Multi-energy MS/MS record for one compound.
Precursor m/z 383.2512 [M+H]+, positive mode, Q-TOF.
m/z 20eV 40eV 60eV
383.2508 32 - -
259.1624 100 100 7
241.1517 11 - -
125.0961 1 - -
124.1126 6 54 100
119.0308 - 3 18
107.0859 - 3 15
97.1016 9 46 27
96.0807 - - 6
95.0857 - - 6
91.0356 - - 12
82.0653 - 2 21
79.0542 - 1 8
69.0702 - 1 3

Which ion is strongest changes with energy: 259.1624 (C13H21F2N2O+) at the low end, 124.1126 (C8H14N+) at the high end.
1. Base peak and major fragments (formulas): 259.1624 C13H21F2N2O+, 241.1517 C13H19F2N2+, 124.1126 C8H14N+, 119.0308 C5H5F2O+, 107.0859 C8H11+, 97.1016 C7H13+, 91.0356 C4H5F2+, 82.0653 C5H8N+
2. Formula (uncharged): C21H32F2N2O2
3. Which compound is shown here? 1-(difluoromethyl)-N-[(2r,4s)-5-(2-cyclopentylpropanoyl)-5-azaspiro[3.5]nonan-2-yl]cyclopropane-1-carboxamide
4. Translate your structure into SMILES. CC(C(=O)N1CCCCC12CC(NC(=O)C1(C(F)F)CC1)C2)C1CCCC1
